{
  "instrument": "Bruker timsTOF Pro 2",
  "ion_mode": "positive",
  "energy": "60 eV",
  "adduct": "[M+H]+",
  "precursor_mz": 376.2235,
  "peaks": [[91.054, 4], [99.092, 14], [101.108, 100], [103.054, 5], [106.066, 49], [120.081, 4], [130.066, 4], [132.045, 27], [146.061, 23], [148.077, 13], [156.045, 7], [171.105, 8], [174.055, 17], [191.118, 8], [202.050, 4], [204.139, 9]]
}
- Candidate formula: C20H29N3O4
- Structure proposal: CN1CCN(C(=O)Cc2cccc(NC(=O)C(C(=O)O)C(C)(C)C)c2)CC1
